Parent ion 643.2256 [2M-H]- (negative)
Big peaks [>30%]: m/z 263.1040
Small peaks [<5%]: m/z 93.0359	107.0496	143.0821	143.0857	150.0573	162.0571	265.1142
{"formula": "C15H18N2O6", "rdbe": "8", "name": "2-{4-[2-(methylcarbamoyl)morpholine-4-carbonyl]phenoxy}acetic acid", "smiles": "O=C(O)COc1ccc(C(=O)N2CCOC(C(=O)NC)C2)cc1", "instrument": "Bruker timsTOF Pro 2", "collision_energy": "60 eV", "ccs": "237.2"}
